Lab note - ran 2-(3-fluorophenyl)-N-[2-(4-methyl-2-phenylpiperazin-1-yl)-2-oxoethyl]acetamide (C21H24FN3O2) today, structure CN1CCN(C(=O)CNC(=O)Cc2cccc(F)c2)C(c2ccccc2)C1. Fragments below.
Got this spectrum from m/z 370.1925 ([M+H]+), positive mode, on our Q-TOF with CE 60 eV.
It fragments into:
mass_to_charge 160.1124 | rel_int 12; mass_to_charge 158.0971 | rel_int 5; mass_to_charge 134.0969 | rel_int 73; mass_to_charge 133.0884 | rel_int 4; mass_to_charge 129.0695 | rel_int 4; mass_to_charge 119.0735 | rel_int 30; mass_to_charge 118.0652 | rel_int 6; mass_to_charge 117.0703 | rel_int 9; mass_to_charge 115.0543 | rel_int 5; mass_to_charge 109.0452 | rel_int 100; mass_to_charge 105.0705 | rel_int 15; mass_to_charge 101.0712 | rel_int 36; mass_to_charge 91.0544 | rel_int 6; mass_to_charge 85.0526 | rel_int 12; mass_to_charge 83.0293 | rel_int 6; mass_to_charge 72.0447 | rel_int 60
Ion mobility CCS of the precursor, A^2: 187.2
